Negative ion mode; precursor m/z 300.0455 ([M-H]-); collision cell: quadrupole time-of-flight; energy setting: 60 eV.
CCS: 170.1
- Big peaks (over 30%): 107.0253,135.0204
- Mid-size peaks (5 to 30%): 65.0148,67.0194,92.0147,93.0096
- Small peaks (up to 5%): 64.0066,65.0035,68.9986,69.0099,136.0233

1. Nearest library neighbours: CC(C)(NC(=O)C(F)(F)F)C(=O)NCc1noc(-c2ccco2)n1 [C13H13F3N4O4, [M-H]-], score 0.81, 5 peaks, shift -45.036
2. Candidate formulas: C14H11N3O3S (+2.2 ppm), C14H11F4NS (-6.8 ppm), C7H14ClFN5O3P (+7.0 ppm); 52 CHNOPSFCl formulas within 10 ppm
3. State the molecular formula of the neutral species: C14H11N3O3S
4. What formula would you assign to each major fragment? 92.0147 C5H2NO-, 67.0194 C4H3O-, 65.0035 C4HO-
5. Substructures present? amide; methoxy; benzene ring; furan
6. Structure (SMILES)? COc1cccc(-c2nsc(NC(=O)c3ccoc3)n2)c1
7. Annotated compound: N-[3-(3-methoxyphenyl)-1,2,4-thiadiazol-5-yl]furan-3-carboxamide
